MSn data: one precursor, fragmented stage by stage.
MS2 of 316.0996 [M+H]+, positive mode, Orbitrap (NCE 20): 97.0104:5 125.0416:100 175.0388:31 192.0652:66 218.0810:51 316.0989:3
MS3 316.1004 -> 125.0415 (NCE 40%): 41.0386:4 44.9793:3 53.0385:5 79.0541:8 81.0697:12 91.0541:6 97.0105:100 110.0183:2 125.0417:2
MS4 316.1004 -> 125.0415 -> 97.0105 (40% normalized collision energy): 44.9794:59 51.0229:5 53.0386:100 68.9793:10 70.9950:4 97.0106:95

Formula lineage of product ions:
C17H18NO3S+ -(C10H9NO3)-> C7H9S+ -(C2H4)-> C5H5S+
1. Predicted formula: C17H17NO3S
2. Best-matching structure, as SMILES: COc1cccc2cc(C(=O)NC(C)Cc3cccs3)oc12
